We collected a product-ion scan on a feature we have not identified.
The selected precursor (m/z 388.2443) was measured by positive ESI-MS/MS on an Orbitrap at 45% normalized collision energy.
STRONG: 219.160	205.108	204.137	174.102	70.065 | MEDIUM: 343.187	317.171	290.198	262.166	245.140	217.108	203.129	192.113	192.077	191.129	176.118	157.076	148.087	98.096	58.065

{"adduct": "[M+H]+", "formula": "C19H29N7O2", "smiles": "CCc1noc(CN(C)C(=O)c2nc(C)c(C)c(N3CCC(N(C)C)C3)n2)n1"}
